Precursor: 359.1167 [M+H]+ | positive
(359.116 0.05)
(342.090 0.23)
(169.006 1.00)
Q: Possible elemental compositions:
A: C19H19ClN2O3 (+2.8 ppm), C17H15F5N2O (-2.9 ppm), C16H23Cl2F3O (+4.5 ppm); 105 CHNOPSFCl formulas within 10 ppm
Q: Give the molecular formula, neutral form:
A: C19H19ClN2O3
Q: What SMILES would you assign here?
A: COc1cc(Cl)ccc1C(=O)N(Cc1cccc(C(N)=O)c1)C1CC1
Q: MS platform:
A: Bruker timsTOF Pro 2
Q: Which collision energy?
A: 20 eV
Q: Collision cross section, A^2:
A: 181.6
